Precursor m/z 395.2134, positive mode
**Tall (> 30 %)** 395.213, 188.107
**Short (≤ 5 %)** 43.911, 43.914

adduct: [M+H]+
candidate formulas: C18H32ClF5O (-0.2 ppm), C24H27FN2O2 (+1.2 ppm), C21H28F2N2O3 (-1.7 ppm), C21H31ClF4 (+2.7 ppm), C23H32ClFO2 (-3.5 ppm); 33 CHNOPSFCl formulas within 5 ppm
formula: C24H27FN2O2
smiles: CC1(C)C(=O)N(CCN2CCC(C(=O)c3ccc(F)cc3)CC2)c2ccccc21
instrument: Orbitrap ID-X
collision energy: 20% (normalized)
